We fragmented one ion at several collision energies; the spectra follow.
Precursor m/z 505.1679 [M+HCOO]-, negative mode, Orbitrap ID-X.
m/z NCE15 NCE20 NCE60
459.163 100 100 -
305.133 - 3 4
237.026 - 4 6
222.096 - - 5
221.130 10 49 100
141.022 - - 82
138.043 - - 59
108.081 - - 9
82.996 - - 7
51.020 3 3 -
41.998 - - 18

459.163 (C23H28ClN4O2S-) dominates at low energy and 221.130 (C12H17N2O2-) at high energy.
Formula: C23H29ClN4O2S
Smiles: Cc1ncc(Cl)cc1NCc1ccc(C(=O)NC(CC2CCCC2)C(=O)NC2CC2)s1
